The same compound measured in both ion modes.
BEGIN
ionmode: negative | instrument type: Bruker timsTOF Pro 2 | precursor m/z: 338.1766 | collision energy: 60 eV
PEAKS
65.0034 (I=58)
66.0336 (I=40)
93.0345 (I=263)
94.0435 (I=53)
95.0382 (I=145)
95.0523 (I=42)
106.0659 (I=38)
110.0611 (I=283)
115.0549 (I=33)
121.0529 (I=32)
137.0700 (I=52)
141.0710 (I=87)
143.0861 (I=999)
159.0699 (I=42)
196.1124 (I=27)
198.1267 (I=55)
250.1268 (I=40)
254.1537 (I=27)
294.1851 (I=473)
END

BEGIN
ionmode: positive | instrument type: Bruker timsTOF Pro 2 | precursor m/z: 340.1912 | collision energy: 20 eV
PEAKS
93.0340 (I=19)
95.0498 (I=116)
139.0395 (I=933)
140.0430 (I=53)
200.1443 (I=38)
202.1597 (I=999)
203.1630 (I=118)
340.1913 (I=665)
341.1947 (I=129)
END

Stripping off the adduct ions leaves 339.1839 from 338.1766 as [M-H]-, 339.1839 from 340.1912 as [M+H]+.
Formula: C21H25NO3. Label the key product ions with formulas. from the [M-H]- precursor, 294.1851 C20H24NO-, 143.0861 C11H11-, 110.0611 C6H8NO-, 95.0382 C5H5NO-, 93.0345 C6H5O-. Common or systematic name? 5-(1-{3,4-dihydro-1H-spiro[naphthalene-2,4'-piperidin]-1'-yl}ethyl)furan-2-carboxylic acid. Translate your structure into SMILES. CC(c1ccc(C(=O)O)o1)N1CCC2(CCc3ccccc3C2)CC1.
